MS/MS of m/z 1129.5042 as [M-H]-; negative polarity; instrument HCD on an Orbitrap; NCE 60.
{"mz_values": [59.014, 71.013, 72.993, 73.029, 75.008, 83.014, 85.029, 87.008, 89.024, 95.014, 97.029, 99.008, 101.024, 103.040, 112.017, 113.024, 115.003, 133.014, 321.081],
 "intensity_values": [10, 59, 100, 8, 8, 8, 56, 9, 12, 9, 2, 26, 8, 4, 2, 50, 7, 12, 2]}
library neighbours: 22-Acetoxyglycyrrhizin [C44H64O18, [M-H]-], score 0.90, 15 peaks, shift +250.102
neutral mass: 1130.5145
formula: C54H82O25
precursor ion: C54H81O25-
diagnostic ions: 113.024 = hexuronic-acid or hexose ring fragment; 59.014 = acetate or sugar cross-ring ion
smiles: CC1OC(OC2C(OC3C(OC4C(OC5CCC6(C)C(CCC7(C)C6CC=C6C8CC(C)(C(=O)O)CCC8(C)CCC67C)C5(C)C)OC(C(=O)O)C(O)C4O)OC(C(=O)O)C(O)C3O)OC(C(=O)O)C(O)C2O)C(O)C(O)C1O
